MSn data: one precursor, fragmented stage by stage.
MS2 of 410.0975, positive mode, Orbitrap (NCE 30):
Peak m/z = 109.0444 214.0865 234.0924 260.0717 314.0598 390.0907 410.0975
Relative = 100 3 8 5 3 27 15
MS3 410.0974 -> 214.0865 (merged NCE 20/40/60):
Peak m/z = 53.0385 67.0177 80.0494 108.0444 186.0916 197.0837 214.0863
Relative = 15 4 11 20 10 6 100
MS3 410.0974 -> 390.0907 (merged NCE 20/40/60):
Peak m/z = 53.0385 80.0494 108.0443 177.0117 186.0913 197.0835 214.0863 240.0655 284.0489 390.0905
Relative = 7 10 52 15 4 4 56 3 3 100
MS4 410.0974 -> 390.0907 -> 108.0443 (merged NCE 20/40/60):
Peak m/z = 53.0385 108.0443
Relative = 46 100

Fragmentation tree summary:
C21H17FN3O3S+ -(C8H5FN2OS)-> C13H12NO2+
C21H17FN3O3S+ -(FH)-> C21H16N3O3S+ -(C15H10N2O2S)-> C6H6NO+
Which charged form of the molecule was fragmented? [M+H]+. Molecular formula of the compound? C21H16FN3O3S. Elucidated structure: Cn1cc(OCc2ccc(F)cc2)c(=O)cc1C(=O)Nc1nc2ccccc2s1.
